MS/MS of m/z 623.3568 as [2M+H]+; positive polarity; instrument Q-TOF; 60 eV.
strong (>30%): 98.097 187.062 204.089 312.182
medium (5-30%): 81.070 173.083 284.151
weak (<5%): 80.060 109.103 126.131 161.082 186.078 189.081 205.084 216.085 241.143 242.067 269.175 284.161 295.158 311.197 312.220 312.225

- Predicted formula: C17H21N5O
- Identify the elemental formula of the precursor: C34H43N10O2+
- Annotate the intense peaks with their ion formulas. 312.182 C17H22N5O+, 284.151 C15H18N5O+, 204.089 C9H10N5O+, 187.062 C9H7N4O+, 186.078 C9H8N5+, 161.082 C8H9N4+, 98.097 C6H12N+, 81.070 C6H9+
- Report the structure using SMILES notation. O=C(Nc1cnn(-c2ccccc2)n1)N1CCC1C1CCCC1
